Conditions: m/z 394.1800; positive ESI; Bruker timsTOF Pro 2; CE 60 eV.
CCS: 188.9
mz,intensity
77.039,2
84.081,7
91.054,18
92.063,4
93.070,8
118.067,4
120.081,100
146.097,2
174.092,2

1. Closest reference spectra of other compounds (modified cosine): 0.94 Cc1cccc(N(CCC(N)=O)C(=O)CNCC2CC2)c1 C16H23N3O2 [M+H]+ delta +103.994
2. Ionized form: [M+H]+
3. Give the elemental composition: C19H27N3O4S
4. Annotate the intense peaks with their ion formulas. 120.081 C8H10N+; 93.070 C7H9+; 92.063 C7H8+; 91.054 C7H7+; 84.081 C5H10N+
5. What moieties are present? amide, lactam, sulfonamide, benzene ring, piperidine
6. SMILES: C1CN(S(=O)(=O)CC)CCC1NC(=O)C1CC(=O)N(c2ccc(C)cc2)C1
